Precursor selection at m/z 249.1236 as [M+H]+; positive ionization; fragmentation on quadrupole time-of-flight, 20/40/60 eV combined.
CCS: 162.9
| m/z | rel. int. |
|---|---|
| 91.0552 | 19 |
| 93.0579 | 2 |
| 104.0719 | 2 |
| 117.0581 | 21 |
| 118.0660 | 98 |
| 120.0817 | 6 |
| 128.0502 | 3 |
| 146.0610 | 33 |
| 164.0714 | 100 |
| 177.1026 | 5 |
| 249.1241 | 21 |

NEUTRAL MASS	248.1161
CANDIDATE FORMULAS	C13H16N2O3 (+0.9 ppm), C10H17FN2O4 (-3.7 ppm), C12H21ClO3 (-6.4 ppm), C13H19ClF2 (+8.0 ppm); 10 CHNOPSFCl formulas within 10 ppm
FORMULA	C13H16N2O3
FRAGMENTS	146.0610 C9H8NO+; 120.0817 C8H10N+; 118.0660 C8H8N+; 117.0581 C8H7N+; 91.0552 C7H7+
SMILES	CC(C(=O)O)N(C)C(=O)C1CC1c1cccnc1
